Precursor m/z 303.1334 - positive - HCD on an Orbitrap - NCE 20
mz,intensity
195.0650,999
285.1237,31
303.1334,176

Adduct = [M+H]+
Candidate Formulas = C8H22N4O6S (+0.4 ppm), C16H18N2O4 (-1.8 ppm), C9H15FN8O3 (+3.3 ppm), C9H18N8O2S (-4.0 ppm); 20 CHNOPSFCl formulas within 5 ppm
Formula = C16H18N2O4
Fragments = 285.1237 C16H17N2O3+, 195.0650 C10H11O4+
Smiles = COc1cc(C(=O)NCc2ccccn2)cc(OC)c1OC
Name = 3,4,5-trimethoxy-N-(pyridin-2-ylmethyl)benzamide
